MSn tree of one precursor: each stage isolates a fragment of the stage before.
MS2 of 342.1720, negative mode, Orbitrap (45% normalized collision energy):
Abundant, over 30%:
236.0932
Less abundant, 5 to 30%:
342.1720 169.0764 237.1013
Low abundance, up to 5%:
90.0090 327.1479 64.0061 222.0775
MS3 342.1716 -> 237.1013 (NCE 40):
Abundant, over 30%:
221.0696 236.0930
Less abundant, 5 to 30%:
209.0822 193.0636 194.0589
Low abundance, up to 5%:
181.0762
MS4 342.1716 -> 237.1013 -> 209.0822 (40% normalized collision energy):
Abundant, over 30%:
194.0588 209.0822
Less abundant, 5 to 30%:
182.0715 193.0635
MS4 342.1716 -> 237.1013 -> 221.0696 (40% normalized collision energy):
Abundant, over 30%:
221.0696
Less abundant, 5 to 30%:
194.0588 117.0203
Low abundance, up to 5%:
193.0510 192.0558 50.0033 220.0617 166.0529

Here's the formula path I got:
C21H20N5- -(C8H9)-> C13H11N5- -(CH2N)-> C12H9N4-
C21H20N5- -(C8H9)-> C13H11N5- -(CH4)-> C12H7N5-
Anyone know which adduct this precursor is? [M-H]-. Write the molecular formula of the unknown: C21H21N5. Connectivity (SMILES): CCc1ccc(Nc2ncnc3c2cnn3Cc2ccc(C)cc2)cc1.
